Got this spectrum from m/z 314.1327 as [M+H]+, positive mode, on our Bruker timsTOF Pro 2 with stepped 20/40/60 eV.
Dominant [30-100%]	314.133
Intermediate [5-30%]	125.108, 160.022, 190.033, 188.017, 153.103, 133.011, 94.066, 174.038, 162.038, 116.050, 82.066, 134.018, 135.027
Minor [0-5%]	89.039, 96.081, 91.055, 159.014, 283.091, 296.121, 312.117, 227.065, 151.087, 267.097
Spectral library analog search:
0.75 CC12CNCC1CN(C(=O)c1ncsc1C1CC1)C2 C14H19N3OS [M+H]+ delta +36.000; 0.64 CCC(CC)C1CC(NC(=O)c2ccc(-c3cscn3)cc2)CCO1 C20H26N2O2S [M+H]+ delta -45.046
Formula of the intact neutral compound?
C17H19N3OS
Key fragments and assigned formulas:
190.033 C10H8NOS+, 160.022 C9H6NS+, 125.108 C7H13N2+
Candidate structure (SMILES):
CN1CC2CN(C(=O)c3nc(-c4ccccc4)cs3)CC2C1
